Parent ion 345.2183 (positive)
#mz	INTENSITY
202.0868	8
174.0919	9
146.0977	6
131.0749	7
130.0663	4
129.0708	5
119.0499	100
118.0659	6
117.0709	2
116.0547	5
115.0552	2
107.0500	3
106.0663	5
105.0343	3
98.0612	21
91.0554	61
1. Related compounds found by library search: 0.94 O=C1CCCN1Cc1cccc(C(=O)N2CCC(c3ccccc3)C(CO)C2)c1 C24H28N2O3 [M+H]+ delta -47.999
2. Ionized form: [M+H]+
3. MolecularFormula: C20H28N2O3
4. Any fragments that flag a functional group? 105.0343 = benzoyl, 91.0554 = benzyl/tropylium
5. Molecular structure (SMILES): COCCC1(CNC(=O)c2cccc(CN3CCCC3=O)c2)CCC1
6. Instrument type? Bruker timsTOF Pro 2
7. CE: 60 eV
8. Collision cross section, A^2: 185.2
